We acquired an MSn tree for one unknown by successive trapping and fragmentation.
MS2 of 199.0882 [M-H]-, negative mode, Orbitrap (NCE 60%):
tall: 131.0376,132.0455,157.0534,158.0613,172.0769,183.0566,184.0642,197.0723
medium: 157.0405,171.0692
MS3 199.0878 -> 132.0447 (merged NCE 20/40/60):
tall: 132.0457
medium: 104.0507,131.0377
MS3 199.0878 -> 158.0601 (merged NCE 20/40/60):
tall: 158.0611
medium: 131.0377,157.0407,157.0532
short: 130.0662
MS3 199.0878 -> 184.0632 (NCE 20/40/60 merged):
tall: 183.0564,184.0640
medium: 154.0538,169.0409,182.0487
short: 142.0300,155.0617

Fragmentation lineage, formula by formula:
C12H11N2O- -(C4H5N)-> C8H6NO-
C12H11N2O- -(C2H3N)-> C10H8NO-
C12H11N2O- -(CH3)-> C11H8N2O-
{"formula": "C12H12N2O", "class": "Alkaloids and derivatives / Harmala alkaloids", "np_class": "Alkaloids / Tryptophan alkaloids", "smiles": "CC1=NCCc2c1[nH]c1cc(O)ccc21", "name": "harmalol", "reported_from": "Peganum harmala, Passiflora incarnata, Passiflora guatemalensis, among others"}
